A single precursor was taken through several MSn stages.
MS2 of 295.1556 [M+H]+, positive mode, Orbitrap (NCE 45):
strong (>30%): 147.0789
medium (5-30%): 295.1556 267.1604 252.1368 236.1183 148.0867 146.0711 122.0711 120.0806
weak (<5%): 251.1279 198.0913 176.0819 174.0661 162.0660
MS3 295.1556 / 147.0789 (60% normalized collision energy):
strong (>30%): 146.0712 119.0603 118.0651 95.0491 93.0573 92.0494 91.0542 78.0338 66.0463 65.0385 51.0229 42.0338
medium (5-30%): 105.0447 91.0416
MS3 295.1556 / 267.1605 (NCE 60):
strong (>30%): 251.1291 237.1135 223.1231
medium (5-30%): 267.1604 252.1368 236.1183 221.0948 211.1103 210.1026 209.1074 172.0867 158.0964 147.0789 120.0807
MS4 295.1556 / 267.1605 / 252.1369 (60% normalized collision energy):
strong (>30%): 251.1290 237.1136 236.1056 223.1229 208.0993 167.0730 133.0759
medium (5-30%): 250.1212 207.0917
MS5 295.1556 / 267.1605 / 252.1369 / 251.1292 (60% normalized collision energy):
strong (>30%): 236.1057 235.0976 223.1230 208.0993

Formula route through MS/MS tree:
C17H19N4O+, minus C9H10NO gives C8H9N3+
C17H19N4O+, minus CO gives C16H19N4+, minus CH3 gives C15H16N4+, minus H gives C15H15N4+
formula	C17H18N4O
smiles	Cc1cccc(N(C)C(=O)c2cc(C)nc3n[nH]c(C)c23)c1
